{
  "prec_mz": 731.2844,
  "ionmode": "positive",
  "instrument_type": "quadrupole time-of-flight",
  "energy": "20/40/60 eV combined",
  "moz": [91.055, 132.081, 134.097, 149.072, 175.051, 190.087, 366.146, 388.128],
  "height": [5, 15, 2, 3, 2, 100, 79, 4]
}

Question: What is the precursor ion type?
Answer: [2M+H]+
Question: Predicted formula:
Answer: C20H19N3O4
Question: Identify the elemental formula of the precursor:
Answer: C40H39N6O8+
Question: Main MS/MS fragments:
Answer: 366.146 C20H20N3O4+; 190.087 C11H12NO2+; 132.081 C9H10N+
Question: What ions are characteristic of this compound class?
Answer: 91.055 = benzyl/tropylium
Question: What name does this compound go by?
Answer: 6-[3-(2-methoxyphenyl)-1,2,4-oxadiazol-5-yl]-4-methyl-5-phenylmorpholin-3-one
Question: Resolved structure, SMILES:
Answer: COc1ccccc1-c1noc(C2OCC(=O)N(C)C2c2ccccc2)n1
